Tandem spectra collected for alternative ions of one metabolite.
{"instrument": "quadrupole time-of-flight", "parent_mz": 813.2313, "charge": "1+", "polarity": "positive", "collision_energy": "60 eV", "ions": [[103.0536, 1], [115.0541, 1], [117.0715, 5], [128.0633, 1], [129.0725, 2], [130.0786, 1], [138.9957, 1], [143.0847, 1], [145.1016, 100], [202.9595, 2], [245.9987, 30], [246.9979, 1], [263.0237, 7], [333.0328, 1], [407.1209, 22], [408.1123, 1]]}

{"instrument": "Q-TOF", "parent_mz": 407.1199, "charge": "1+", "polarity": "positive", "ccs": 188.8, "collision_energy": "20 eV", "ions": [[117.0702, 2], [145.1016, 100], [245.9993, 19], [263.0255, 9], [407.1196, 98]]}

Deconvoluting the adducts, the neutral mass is 406.1120 from 813.2313 as [2M+H]+, 406.1126 from 407.1199 as [M+H]+.
FORMULA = C20H23ClN2O3S
FRAGMENTS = from the [2M+H]+ precursor, 245.9987 C9H9ClNO3S+, 145.1016 C11H13+, 117.0715 C9H9+
SMILES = CN(C)S(=O)(=O)c1ccc(Cl)c(C(=O)NCC2CCCc3ccccc32)c1
